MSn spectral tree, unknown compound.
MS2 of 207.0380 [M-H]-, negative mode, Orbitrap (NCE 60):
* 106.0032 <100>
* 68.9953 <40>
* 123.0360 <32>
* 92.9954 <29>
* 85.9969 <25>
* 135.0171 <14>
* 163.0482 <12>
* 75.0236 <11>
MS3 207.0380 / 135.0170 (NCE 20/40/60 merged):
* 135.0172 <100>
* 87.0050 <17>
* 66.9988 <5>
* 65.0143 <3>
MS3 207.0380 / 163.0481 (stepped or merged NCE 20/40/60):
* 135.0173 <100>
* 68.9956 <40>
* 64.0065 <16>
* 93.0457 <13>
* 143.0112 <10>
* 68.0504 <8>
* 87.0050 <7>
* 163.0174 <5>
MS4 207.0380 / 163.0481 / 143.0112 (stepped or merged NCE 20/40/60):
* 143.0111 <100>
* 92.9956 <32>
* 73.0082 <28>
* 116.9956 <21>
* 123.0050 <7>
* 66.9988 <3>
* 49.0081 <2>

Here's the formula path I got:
C7H6F3N2O2-, minus C3H4O2 gives C4H2F3N2-
C7H6F3N2O2-, minus CO2 gives C6H6F3N2-
Question: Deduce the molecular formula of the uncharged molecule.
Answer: C7H7F3N2O2
Question: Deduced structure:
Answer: CCn1cc(C(=O)O)c(C(F)(F)F)n1
